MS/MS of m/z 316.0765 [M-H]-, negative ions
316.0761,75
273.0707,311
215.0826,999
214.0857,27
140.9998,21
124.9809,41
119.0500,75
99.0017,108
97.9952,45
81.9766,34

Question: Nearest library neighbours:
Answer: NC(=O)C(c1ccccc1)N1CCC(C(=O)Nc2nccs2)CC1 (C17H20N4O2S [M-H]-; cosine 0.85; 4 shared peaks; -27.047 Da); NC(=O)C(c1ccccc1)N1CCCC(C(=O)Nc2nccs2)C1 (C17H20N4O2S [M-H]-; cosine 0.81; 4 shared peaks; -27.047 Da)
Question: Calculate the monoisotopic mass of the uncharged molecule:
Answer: 317.0834
Question: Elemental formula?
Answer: C15H15N3O3S
Question: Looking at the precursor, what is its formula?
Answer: C15H14N3O3S-
Question: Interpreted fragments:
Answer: 273.0707 C14H13N2O2S-; 124.9809 C4HN2OS-; 119.0500 C8H7O-; 99.0017 C3H3N2S-; 97.9952 C3H2N2S-
Question: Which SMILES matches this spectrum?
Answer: NC(=O)c1csc(NC(=O)C2(c3ccccc3)CCCO2)n1
Question: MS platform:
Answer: Bruker timsTOF Pro 2
Question: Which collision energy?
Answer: 40 eV
Question: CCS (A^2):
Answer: 176.7
